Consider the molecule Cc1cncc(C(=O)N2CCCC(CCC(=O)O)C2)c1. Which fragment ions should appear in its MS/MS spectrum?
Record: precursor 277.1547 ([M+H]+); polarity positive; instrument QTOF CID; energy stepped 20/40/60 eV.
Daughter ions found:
peaks = [(277.155, 100), (156.102, 5), (122.060, 42), (120.045, 35), (96.081, 5), (94.065, 18), (92.050, 25), (67.054, 3), (65.039, 3)]
Ion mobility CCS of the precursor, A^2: 164.0
